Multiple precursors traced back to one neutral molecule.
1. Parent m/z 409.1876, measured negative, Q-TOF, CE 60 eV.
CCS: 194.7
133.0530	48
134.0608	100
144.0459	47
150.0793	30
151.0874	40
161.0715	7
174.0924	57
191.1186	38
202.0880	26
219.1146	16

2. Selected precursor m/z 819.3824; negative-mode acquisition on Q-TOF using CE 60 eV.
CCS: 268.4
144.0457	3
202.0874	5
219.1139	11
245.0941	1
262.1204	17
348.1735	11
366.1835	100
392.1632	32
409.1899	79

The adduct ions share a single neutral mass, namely 410.1949 from 409.1876 as [M-H]-, 410.1948 from 819.3824 as [2M-H]-.
{"formula": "C22H26N4O4", "fragments": "from the [M-H]- precursor, 191.1186 C11H15N2O-; 174.0924 C11H12NO-; 151.0874 C8H11N2O-; 144.0459 C9H6NO-; 134.0608 C8H8NO-", "smiles": "CCC1Oc2cc(C(C)NC(=O)NCc3ccc(CC(N)=O)cc3)ccc2NC1=O"}
